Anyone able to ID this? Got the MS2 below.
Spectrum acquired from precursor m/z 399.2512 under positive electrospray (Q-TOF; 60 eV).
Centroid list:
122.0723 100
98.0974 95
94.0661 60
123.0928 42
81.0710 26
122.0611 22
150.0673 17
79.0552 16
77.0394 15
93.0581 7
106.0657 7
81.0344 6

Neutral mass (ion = [M+H]+): 399.2512 - 1.0073 = 398.2439 Da.
Formula: C21H30N6O2, +2.3 ppm, RDBE 10 (one of 53 candidates at 10 ppm).
Here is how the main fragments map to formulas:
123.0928 C7H11N2+, loss of C14H20N4O2
122.0723 C6H8N3+, loss of C15H23N3O2
98.0974 C6H12N+, loss of C15H19N5O2
94.0661 C6H8N+, loss of C15H23N5O2
81.0710 C6H9+, loss of C15H22N6O2
Substructure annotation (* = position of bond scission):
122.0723 *C1CCc2nnn(*)c2C1
98.0974 *NC1(*)CCCCC1
94.0661 *NC1(*)CCCCC1
81.0710 *C1(*)CCCCC1
The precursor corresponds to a C21H30N6O2 species with structure CC(=O)NC1(c2noc(C3CCc4nnn(C5CCCC5)c4C3)n2)CCCCC1.
